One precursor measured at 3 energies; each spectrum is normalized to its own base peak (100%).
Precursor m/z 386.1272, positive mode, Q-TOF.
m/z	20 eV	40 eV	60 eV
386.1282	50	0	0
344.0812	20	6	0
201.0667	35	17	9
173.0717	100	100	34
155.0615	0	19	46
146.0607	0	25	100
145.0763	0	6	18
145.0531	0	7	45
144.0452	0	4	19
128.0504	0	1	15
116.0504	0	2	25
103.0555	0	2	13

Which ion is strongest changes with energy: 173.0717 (C10H9N2O+) at the low end, 146.0607 (C9H8NO+) at the high end.
ADDUCT	[M+H]+
FRAGMENTS	344.0812 C17H15ClN3O3+; 201.0667 C11H9N2O2+; 173.0717 C10H9N2O+; 146.0607 C9H8NO+; 145.0763 C9H9N2+; 144.0452 C9H6NO+; 128.0504 C9H6N+; 103.0555 C8H7+
FORMULA	C20H20ClN3O3
SMILES	CC(C)Oc1ccc(NC(=O)Cc2nn(C)c(=O)c3ccccc23)cc1Cl
